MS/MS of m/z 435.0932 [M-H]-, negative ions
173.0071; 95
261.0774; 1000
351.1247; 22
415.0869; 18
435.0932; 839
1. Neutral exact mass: 436.1005
2. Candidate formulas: C22H17FN4O3S (-0.1 ppm), C12H21F5O11 (+0.2 ppm), C9H22ClF5N8S2 (-2.9 ppm), C12H18ClF5N8S (+4.8 ppm), C18H25FO7S2 (-4.8 ppm); 152 CHNOPSFCl formulas within 5 ppm
3. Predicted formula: C22H17FN4O3S
4. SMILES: CS(=O)(=O)c1ccc(F)c(C(=O)Nc2ccc(-c3nc(-c4ccccc4)n[nH]3)cc2)c1
5. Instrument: Orbitrap ID-X
6. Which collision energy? NCE 20%
